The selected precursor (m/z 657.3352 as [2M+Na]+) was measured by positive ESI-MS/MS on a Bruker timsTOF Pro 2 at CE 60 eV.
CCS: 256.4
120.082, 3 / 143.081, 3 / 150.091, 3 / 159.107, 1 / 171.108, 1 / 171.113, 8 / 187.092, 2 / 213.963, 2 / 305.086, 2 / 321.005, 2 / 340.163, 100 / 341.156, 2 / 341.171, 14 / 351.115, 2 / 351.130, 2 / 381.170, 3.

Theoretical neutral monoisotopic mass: 317.1739
Which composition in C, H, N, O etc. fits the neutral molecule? C17H23N3O3
Parent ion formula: C34H46N6NaO6+
Give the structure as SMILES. COc1nc(C)cc(C)c1CNC(=O)C1CC(=O)N(C2CC2)C1
